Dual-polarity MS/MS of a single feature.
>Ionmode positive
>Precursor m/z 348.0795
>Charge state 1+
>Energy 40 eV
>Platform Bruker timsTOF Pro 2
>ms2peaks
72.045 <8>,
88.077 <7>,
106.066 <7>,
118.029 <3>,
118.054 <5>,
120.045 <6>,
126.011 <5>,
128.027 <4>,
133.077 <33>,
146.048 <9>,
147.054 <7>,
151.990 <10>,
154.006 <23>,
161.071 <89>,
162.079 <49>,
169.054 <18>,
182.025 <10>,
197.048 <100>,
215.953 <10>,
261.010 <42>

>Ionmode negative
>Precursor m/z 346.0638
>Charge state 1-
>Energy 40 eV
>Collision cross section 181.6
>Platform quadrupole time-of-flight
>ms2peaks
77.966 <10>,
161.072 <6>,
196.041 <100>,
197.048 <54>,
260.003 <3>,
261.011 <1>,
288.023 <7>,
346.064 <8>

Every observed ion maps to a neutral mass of 347.0722 from 348.0795 as [M+H]+; 347.0711 from 346.0638 as [M-H]-.
1. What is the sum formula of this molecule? C13H18ClN3O4S
2. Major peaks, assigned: from the [M-H]- precursor, 288.023 C10H11ClN3O3S-, 197.048 C9H10ClN2O-, 161.072 C9H9N2O-, 77.966 NO2S-
3. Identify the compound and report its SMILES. COC1CN(S(=O)(=O)Nc2ccc(C(=O)N(C)C)c(Cl)c2)C1
